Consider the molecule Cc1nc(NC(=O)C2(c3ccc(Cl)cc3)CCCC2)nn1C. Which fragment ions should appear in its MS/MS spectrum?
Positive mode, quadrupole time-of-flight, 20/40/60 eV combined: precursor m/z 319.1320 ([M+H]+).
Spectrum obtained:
# mz  relative abundance  Annotation
319.1326  1.00  C16H20ClN4O+
125.0161  0.66  C7H6Cl+
179.0632  0.26  C11H12Cl+
113.0831  0.11  C4H9N4+
123.0674  0.03  C5H7N4+
CCS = 180.3
